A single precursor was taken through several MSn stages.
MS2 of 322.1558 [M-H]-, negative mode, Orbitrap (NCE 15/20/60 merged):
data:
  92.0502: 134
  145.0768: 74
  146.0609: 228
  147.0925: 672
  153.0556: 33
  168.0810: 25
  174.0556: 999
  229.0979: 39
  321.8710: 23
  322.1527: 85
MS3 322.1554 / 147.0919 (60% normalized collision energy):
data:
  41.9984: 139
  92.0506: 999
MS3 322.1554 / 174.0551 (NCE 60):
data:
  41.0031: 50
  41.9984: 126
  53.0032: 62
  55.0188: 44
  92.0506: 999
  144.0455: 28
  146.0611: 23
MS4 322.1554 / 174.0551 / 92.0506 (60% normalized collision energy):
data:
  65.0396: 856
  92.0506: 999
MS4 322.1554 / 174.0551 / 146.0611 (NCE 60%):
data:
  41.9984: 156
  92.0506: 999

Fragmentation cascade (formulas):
C19H20N3O2-, minus C10H9NO2 gives C9H11N2-
C19H20N3O2-, minus C9H12N2 gives C10H8NO2-, minus C4H2O2 gives C6H6N-
C19H20N3O2-, minus C9H12N2 gives C10H8NO2-, minus CO gives C9H8NO-
Q: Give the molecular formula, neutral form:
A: C19H21N3O2
Q: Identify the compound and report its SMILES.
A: CC(=NNC(=O)CCC(=O)Nc1ccccc1)c1ccc(C)cc1
